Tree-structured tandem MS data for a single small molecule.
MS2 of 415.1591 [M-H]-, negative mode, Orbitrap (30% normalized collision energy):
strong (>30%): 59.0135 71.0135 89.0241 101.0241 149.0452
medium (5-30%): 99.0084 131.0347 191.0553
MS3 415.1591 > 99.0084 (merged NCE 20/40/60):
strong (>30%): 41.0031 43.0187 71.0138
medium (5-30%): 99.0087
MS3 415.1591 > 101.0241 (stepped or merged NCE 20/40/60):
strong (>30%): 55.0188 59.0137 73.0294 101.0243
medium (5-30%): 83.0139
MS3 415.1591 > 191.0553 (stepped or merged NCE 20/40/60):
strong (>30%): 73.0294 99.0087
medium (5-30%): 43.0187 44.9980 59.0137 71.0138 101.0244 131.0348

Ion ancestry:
C19H27O10- -(C15H24O7)-> C4H3O3-
C19H27O10- -(C15H22O7)-> C4H5O3-
C19H27O10- -(C12H16O4)-> C7H11O6-
1. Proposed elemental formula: C19H28O10
2. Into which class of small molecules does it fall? Organic oxygen compounds > Organooxygen compounds > Carbohydrates and carbohydrate conjugates
3. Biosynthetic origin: Shikimates and Phenylpropanoids > Phenylethanoids (C6-C2) > Phenylethanoids
4. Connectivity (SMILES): OCC1(O)COC(OCC2OC(OCCc3ccccc3)C(O)C(O)C2O)C1O
5. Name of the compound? Icariside D1
